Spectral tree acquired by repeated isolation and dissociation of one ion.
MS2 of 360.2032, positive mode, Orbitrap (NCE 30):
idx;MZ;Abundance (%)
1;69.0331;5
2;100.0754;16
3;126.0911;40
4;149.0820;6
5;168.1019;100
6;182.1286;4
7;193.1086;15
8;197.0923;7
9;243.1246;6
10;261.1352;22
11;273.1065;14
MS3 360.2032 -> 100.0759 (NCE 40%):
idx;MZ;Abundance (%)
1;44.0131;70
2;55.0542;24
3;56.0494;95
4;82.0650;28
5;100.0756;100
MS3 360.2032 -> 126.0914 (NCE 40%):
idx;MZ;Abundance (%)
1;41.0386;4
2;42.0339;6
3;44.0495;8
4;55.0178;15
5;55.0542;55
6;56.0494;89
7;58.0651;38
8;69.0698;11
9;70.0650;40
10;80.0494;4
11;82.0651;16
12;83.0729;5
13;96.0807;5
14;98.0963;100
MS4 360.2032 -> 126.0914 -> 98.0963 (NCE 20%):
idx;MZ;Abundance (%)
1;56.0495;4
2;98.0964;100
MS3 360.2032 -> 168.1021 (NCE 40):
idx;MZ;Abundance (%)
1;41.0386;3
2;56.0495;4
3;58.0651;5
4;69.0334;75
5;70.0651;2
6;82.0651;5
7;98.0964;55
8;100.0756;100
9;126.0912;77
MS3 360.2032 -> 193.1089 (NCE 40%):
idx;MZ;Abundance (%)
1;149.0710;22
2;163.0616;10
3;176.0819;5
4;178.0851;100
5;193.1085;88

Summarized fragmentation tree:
C18H26N5O3+ -(C13H16N4O2)-> C5H10NO+
C18H26N5O3+ -(C11H14N4O2)-> C7H12NO+ -(CO)-> C6H12N+
C18H26N5O3+ -(C9H12N4O)-> C9H14NO2+
C18H26N5O3+ -(C9H13NO2)-> C9H13N4O+
{"adduct": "[M+H]+", "formula": "C18H25N5O3", "smiles": "Cc1cc2c(c(NC(=O)CC(C)N3CCCCC3=O)nn2C)c(=O)n1C"}
